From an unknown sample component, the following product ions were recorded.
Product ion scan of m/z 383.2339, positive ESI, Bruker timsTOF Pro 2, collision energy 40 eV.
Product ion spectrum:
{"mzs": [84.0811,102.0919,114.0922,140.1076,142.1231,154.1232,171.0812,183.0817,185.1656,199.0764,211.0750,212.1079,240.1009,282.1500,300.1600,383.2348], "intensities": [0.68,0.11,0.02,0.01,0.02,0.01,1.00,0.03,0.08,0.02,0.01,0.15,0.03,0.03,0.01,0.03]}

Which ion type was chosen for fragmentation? [M+H]+
What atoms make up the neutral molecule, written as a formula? C23H30N2O3
Proposed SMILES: COc1ccc2cccc(CC(=O)N3CCC(N4CCOC(C)C4)CC3)c2c1
